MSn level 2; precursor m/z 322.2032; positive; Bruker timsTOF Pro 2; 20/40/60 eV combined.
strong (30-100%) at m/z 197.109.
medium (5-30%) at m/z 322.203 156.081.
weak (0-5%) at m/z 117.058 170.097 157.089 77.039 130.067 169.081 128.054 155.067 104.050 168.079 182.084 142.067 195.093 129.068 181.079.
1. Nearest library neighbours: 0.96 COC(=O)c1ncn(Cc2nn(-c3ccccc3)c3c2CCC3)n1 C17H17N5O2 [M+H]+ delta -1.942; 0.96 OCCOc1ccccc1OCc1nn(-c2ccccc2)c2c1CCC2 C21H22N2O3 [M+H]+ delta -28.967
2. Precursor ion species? [M+H]+
3. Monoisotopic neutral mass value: 321.1953
4. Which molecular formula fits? C19H23N5
5. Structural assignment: CC(C)(C)c1ncn(Cc2nn(-c3ccccc3)c3c2CCC3)n1
